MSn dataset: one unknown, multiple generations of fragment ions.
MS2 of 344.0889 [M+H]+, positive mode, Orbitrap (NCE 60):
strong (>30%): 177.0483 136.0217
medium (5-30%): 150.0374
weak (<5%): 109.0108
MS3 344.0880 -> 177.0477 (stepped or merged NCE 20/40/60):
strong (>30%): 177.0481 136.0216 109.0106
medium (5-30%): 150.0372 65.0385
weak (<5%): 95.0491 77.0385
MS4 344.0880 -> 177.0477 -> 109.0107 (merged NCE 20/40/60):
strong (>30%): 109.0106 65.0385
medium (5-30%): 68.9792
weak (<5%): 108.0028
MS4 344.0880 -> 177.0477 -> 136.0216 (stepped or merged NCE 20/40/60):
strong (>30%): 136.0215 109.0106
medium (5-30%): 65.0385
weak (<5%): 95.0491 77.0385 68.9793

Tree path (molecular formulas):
C17H18N3OS2+ -(C8H9NOS)-> C9H9N2S+ -(C3H4N2)-> C6H5S+
C17H18N3OS2+ -(C8H9NOS)-> C9H9N2S+ -(C2H3N)-> C7H6NS+
Give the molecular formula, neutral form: C17H17N3OS2
Structure, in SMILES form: CSc1ccccc1NC(=O)CN(C)c1nc2ccccc2s1
